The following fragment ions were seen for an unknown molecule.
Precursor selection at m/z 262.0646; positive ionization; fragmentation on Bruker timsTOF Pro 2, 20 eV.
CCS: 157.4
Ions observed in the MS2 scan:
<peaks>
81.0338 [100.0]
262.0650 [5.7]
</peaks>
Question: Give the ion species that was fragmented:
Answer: [M+H]+
Question: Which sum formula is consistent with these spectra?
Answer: C12H11N3O2S
Question: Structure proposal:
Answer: Cc1ccsc1-c1nnc(NCc2ccco2)o1
